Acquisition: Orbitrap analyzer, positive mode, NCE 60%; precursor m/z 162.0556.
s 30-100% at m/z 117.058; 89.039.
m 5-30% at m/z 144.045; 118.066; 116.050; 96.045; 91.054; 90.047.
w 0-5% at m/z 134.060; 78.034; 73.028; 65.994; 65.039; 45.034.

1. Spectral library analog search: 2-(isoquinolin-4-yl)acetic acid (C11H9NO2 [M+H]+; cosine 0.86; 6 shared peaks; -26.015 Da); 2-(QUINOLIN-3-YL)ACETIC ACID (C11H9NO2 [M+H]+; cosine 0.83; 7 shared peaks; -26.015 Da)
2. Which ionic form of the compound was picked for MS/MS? [M+H]+
3. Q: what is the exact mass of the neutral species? 161.0477
4. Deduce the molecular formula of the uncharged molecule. C9H7NO2
5. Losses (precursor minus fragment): H2O (water) to 144.045; CO2 (carbon dioxide) to 118.066; CH2O2 (formic acid (or H2O + CO)) to 116.050
6. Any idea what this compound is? Indolizine-1-carboxylic acid
7. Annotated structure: O=C(O)c1ccn2ccccc12
